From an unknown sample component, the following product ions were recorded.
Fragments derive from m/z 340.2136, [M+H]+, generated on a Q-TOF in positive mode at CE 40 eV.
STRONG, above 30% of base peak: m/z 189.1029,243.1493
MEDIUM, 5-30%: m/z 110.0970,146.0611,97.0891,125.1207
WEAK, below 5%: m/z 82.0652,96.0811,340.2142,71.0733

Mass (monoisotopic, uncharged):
339.2059
Precursor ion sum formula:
C19H26N5O+
Which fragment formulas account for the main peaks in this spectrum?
243.1493 C15H19N2O+; 189.1029 C11H13N2O+; 110.0970 C7H12N+
Assignment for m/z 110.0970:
C7H12N+
What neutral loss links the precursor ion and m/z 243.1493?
C4H7N3
Chemical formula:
C19H25N5O
Rings/DBs:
10
What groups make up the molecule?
tertiary amine, nitrile, benzene ring, piperidine
Q: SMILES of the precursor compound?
Cc1nc(C)n(CC2CCCN(CCOc3ccc(C#N)cc3)C2)n1
